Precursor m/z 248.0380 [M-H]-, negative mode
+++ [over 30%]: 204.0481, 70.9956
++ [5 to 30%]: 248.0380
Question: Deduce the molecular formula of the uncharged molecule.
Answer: C12H11NO3S
Question: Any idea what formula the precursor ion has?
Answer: C12H10NO3S-
Question: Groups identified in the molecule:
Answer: carboxylic acid, methoxy, benzene ring, thiazole
Question: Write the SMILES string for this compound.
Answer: COc1ccc(-c2nc(C)c(C(=O)O)s2)cc1
Question: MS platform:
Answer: Orbitrap ID-X
Question: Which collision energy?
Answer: NCE 15
